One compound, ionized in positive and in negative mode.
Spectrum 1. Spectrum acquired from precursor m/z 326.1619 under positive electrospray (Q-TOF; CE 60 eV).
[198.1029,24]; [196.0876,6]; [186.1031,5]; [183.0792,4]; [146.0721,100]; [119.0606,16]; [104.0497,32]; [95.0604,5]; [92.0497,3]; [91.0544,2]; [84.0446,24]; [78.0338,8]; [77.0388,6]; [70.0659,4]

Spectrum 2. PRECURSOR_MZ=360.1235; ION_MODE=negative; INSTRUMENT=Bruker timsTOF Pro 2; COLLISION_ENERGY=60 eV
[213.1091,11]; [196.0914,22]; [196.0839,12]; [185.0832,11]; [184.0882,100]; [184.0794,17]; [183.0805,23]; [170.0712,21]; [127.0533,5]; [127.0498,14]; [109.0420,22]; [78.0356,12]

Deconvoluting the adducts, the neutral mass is 325.1546 from 326.1619 as [M+H]+; 325.1541 from 360.1235 as [M+Cl]-.
Deduce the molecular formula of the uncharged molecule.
C17H19N5O2
Major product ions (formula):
from the [M+H]+ precursor, 198.1029 C12H12N3+; 146.0721 C8H8N3+; 119.0606 C7H7N2+; 104.0497 C7H6N+; 84.0446 C4H6NO+
Substance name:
5-[2-(3-phenyl-1H-1,2,4-triazol-5-yl)pyrrolidine-1-carbonyl]pyrrolidin-2-one
Annotation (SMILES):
O=C1CCC(C(=O)N2CCCC2c2nc(-c3ccccc3)n[nH]2)N1
